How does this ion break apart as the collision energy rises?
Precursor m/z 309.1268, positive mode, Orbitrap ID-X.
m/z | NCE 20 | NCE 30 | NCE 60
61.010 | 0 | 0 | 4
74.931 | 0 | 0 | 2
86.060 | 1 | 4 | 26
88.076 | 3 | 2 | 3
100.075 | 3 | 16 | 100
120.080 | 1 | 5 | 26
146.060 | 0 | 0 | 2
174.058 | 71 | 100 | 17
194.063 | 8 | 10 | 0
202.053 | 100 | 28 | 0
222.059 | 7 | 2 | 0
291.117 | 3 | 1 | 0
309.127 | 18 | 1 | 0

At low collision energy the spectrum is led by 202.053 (C8H12NO3S+); at high energy, 100.075 (C5H10NO+) takes over.
In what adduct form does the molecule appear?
[M+H]+
For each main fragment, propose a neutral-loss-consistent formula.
202.053 C8H12NO3S+, 194.063 C10H12NOS+, 174.058 C7H12NO2S+, 120.080 C8H10N+, 100.075 C5H10NO+, 86.060 C4H8NO+
What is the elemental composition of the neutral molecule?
C15H20N2O3S
Canonical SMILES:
Cc1ccc(NC(=O)CSCC(=O)N2CCOCC2)cc1
